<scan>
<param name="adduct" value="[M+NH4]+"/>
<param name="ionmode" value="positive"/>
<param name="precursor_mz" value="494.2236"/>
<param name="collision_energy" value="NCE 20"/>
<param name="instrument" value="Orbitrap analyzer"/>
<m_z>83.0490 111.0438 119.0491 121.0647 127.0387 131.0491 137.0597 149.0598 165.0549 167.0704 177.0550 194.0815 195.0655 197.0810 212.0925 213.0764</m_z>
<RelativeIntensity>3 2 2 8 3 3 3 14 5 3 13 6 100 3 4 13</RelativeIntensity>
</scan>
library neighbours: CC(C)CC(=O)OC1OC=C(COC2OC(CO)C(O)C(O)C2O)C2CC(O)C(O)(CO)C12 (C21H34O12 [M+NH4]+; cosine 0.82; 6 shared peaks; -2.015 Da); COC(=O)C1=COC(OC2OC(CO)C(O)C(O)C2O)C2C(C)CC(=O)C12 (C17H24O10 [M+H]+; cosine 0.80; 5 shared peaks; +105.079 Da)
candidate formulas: C18H32F3N2O7P (-0.3 ppm), C21H32O12 (+0.8 ppm), C15H34ClFN8O2S2 (-4.4 ppm); 138 CHNOPSFCl formulas within 5 ppm
formula: C21H32O12
fragments: 213.0764 C10H13O5+; 197.0810 C10H13O4+; 195.0655 C10H11O4+; 177.0550 C10H9O3+; 165.0549 C9H9O3+; 149.0598 C9H9O2+; 137.0597 C8H9O2+; 121.0647 C8H9O+
class: Organic oxygen compounds > Organooxygen compounds > Carbohydrates and carbohydrate conjugates
np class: Terpenoids > Monoterpenoids > Iridoids monoterpenoids
smiles: CC(C)CC(=O)OC1OC=C(COC2OC(CO)C(O)C(O)C2O)C2C3OC3C(O)(CO)C12
name: Kanokoside A
